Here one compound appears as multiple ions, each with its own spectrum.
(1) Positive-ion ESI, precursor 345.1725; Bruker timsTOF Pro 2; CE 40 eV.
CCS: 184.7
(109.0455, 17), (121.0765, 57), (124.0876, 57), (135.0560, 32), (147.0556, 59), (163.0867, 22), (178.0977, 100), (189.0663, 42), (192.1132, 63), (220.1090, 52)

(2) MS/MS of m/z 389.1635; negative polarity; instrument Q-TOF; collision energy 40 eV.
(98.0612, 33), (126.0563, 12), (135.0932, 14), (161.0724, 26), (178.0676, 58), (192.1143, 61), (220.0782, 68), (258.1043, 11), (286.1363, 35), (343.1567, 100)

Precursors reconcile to 344.1652 from 345.1725 as [M+H]+, 344.1653 from 389.1635 as [M+HCOO]-.
1. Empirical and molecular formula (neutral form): C18H21FN4O2
2. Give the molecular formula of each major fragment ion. from the [M+HCOO]- precursor, 343.1567 C18H20FN4O2-; 286.1363 C16H17FN3O-; 220.0782 C12H11FNO2-; 192.1143 C10H14N3O-; 178.0676 C10H9FNO-
3. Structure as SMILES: CN1C(=O)CCC(C(=O)NCc2cccc(F)c2)C1c1cnn(C)c1
4. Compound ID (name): N-[(3-fluorophenyl)methyl]-1-methyl-2-(1-methyl-1H-pyrazol-4-yl)-6-oxopiperidine-3-carboxamide
